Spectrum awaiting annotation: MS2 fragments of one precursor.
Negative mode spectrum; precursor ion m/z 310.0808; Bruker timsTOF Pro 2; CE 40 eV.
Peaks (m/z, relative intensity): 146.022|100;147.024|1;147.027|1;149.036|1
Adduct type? [M-H]-. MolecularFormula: C14H12F3N3O2. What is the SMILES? c1ccc(C(=O)Nc2cc(C)cnc2OC)c(C(F)(F)F)n1.
